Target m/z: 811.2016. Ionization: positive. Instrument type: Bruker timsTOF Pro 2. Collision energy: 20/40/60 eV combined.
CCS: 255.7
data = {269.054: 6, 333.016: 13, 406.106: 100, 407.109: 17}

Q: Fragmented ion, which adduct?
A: [2M+H]+
Q: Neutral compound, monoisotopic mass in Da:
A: 405.0970
Q: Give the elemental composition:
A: C16H18F3N3O4S
Q: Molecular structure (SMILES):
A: FC(F)(F)CNC(=O)c1cc(O)nc2ccc(S(=O)(=O)N(CC)CC)cc12
